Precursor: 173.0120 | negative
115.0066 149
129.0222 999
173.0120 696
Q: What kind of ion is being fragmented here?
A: [M-H]-
Q: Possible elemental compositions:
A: C5H7N2O3P (-0.9 ppm), C6H7ClN2O2 (-1.9 ppm)
Q: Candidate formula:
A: C6H7ClN2O2
Q: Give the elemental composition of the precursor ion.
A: C6H6ClN2O2-
Q: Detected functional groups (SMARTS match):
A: carboxylic acid, pyrazole, aryl chloride
Q: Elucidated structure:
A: Cc1nn(CC(=O)O)cc1Cl
Q: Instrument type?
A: Orbitrap ID-X
Q: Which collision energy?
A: NCE 15/20/60 merged
